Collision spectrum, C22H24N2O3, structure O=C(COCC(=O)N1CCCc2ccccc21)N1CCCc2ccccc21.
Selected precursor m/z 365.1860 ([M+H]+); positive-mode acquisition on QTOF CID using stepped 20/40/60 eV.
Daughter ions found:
INTENSE (30-100%): 118.066 [C8H8N+] 146.061 [C9H8NO+] 146.097 [C10H12N+] 204.102 [C12H14NO2+] 232.097 [C13H14NO3+]
MODERATE (5-30%): 91.054 [C7H7+] 174.092 [C11H12NO+] 365.186 [C22H25N2O3+]
